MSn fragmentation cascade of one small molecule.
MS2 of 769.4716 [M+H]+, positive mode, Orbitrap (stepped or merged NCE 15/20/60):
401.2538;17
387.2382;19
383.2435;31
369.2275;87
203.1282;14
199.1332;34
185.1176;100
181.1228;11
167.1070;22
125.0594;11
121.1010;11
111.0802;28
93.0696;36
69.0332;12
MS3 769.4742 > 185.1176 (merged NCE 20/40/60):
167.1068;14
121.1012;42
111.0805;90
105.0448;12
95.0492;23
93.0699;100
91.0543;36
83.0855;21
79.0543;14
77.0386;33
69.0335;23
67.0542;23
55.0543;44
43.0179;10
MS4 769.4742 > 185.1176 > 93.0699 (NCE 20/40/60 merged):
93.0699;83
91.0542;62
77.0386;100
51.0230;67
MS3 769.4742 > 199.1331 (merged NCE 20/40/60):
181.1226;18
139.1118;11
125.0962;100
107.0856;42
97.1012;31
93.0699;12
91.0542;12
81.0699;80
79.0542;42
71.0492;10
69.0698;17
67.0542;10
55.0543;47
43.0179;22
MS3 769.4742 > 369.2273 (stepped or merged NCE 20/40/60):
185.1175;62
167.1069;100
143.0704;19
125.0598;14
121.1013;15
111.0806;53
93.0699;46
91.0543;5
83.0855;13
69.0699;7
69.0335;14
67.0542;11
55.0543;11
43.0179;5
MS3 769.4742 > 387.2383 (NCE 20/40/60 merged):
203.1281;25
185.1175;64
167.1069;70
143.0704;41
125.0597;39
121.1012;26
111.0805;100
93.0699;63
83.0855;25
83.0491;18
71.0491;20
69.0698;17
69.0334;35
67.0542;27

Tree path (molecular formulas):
C41H69O13+ -(C31H52O10)-> C10H17O3+ -(C3H8O3)-> C7H9+
C41H69O13+ -(C30H50O10)-> C11H19O3+
C41H69O13+ -(C21H36O7)-> C20H33O6+
C41H69O13+ -(C21H34O6)-> C20H35O7+
{"formula": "C41H68O13", "class": "Organic acids and derivatives > Carboxylic acids and derivatives > Tetracarboxylic acids and derivatives", "smiles": "CCC(O)CC1CCC(C(C)C(=O)OC(C)CC2CCC(C(C)C(=O)OC(C)CC3CCC(C(C)C(=O)OC(C)CC4CCC(C(C)C(=O)O)O4)O3)O2)O1"}
